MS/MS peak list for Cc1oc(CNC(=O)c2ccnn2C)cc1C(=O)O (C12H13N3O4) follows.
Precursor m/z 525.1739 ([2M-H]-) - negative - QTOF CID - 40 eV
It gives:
108.0456 5 C6H6NO-
124.0520 8 C5H6N3O-
136.0407 16 C7H6NO2-
137.0253 4 C7H5O3-
162.0672 9
174.1035 8 C10H12N3-
190.0979 6 C10H12N3O-
218.0937 100 C11H12N3O2-
262.0832 73 C12H12N3O4-
